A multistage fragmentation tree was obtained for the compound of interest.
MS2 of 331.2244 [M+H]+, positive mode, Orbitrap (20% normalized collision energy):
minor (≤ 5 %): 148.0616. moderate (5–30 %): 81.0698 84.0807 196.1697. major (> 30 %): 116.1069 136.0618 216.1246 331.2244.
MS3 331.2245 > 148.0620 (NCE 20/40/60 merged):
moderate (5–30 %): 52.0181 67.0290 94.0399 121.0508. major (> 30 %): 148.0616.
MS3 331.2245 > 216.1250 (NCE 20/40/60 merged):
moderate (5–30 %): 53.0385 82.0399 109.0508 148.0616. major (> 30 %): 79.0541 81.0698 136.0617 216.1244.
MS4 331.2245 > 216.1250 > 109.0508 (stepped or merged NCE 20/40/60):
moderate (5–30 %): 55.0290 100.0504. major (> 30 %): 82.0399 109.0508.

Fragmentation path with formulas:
C17H27N6O+ -(C11H21NO)-> C6H6N5+
C17H27N6O+ -(C6H13NO)-> C11H14N5+
What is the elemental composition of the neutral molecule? C17H26N6O
Structural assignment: COC1CCN(C2(CNc3cncc4ncnn34)CCCC2)CC1
